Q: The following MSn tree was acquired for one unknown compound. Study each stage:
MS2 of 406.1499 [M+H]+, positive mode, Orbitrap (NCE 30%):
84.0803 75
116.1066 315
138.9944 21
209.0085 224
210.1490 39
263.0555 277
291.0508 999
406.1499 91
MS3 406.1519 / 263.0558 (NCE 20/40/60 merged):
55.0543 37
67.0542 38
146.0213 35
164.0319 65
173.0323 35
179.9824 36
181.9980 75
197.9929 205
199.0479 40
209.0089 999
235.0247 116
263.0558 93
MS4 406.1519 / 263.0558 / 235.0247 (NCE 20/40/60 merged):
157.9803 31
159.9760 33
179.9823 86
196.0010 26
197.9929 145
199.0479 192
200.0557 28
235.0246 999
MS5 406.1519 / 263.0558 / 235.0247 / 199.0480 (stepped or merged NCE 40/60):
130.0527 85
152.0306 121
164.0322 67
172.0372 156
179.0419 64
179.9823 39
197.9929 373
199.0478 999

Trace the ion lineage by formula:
C18H24ClF3N3O2+, minus C7H13NO2 gives C11H11ClF3N2+, minus C2H4 gives C9H7ClF3N2+, minus ClH gives C9H6F3N2+
1. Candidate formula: C18H23ClF3N3O2
2. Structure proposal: COC1CCCN(C(=O)C2CCN(c3ncc(C(F)(F)F)cc3Cl)CC2)C1
